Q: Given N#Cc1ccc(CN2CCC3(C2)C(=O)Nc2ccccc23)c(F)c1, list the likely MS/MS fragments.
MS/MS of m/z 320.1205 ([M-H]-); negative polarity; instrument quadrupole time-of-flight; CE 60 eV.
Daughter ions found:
100.0196: 39 = C7H2N-, 116.0496: 13 = C8H6N-, 120.0249: 10 = C7H3FN-, 130.0664: 4 = C9H8N-, 131.0379: 6 = C8H5NO-, 141.0450: 17 = C9H5N2-, 142.0432: 2, 144.0450: 100 = C9H6NO-, 146.0582: 2, 157.0542: 3 = C10H7NO-, 158.0619: 4 = C10H8NO-, 170.0473: 2 = C10H6N2O-, 183.0592: 2
CCS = 178.2
